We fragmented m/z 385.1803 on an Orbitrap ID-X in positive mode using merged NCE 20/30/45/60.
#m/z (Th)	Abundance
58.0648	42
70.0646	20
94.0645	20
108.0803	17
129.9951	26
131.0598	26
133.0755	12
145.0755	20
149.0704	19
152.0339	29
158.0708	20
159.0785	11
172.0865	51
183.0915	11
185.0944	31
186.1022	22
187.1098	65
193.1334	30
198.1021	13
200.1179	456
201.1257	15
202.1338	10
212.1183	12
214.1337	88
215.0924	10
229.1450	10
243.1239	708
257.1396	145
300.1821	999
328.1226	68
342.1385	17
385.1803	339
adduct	[M+H]+
formula	C19H24N6OS
groups	amide, tertiary amine, aniline nitrogen, pyrrolidine, thiazole, pyrimidine
smiles	N1(c2nccc(C3CN(C)CC34CN(C(=O)c3nccs3)C4)n2)CCCC1
